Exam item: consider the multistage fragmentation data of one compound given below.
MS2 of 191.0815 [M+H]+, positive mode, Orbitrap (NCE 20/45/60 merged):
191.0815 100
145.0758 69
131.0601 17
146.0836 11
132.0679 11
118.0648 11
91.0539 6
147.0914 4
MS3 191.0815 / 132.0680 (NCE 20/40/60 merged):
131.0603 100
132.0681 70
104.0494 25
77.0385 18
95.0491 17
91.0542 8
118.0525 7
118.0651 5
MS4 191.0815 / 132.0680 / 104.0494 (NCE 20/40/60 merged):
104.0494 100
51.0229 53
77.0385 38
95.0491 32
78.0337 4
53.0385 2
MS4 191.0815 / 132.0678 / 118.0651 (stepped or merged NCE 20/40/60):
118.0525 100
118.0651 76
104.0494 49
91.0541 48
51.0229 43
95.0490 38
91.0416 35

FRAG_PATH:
C10H11N2O2+, minus C2H3O2 gives C8H8N2+, minus CH2N gives C7H6N+
C10H11N2O2+, minus C2H3O2 gives C8H8N2+, minus N gives C8H8N+
{"formula": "C10H10N2O2", "smiles": "Cc1ccc2c(c1)ncn2CC(=O)O", "name": "2-(5-methyl-1H-1,3-benzodiazol-1-yl)acetic acid"}
